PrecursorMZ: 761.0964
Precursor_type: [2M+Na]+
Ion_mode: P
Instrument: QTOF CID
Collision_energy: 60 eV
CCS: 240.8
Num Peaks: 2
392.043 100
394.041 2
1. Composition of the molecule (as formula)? C16H11N5O4S
2. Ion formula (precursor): C32H22N10NaO8S2+
